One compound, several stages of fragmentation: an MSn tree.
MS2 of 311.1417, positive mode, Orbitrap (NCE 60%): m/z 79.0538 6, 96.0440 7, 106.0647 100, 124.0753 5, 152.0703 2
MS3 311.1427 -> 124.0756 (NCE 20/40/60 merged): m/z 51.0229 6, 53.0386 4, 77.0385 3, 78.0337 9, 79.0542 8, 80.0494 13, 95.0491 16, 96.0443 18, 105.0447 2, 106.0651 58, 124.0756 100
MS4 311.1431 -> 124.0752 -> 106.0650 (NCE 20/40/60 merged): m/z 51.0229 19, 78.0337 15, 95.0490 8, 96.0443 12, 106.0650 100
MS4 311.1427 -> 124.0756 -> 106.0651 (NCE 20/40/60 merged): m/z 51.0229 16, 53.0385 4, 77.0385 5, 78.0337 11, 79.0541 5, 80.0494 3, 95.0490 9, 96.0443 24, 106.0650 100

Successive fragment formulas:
C15H23N2O3S+ -(C8H13NO2S)-> C7H10NO+ -(H2O)-> C7H8N+
C15H23N2O3S+ -(C8H13NO2S)-> C7H10NO+ -(H2O)-> C7H8N+
Q: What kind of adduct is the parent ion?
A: [M+H]+
Q: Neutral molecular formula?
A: C15H22N2O3S
Q: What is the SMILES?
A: CCc1cccnc1C(=O)N1CCCC(S(C)(=O)=O)CC1
